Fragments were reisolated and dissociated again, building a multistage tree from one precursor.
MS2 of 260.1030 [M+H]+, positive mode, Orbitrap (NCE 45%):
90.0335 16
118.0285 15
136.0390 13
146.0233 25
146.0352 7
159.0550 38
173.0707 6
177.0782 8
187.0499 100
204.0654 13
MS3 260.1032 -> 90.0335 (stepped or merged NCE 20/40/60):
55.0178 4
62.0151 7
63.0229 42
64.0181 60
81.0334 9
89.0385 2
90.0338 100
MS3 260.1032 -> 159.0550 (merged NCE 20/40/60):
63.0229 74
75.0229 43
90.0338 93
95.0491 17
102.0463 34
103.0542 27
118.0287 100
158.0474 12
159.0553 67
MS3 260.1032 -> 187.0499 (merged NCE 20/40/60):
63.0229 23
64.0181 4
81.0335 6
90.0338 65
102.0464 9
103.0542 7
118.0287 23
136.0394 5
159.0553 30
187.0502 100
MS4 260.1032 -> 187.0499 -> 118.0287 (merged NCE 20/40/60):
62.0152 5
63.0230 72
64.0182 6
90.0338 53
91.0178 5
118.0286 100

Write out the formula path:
C13H14N3O3+ -(C7H10N2O3)-> C6H4N+
C13H14N3O3+ -(C4H7NO2)-> C9H7N2O+
C13H14N3O3+ -(C3H7NO)-> C10H7N2O2+ -(C3H3NO)-> C7H4NO+
formula	C13H13N3O3
smiles	Cc1nnc(-c2cccc(C(=O)N3CC(O)C3)c2)o1
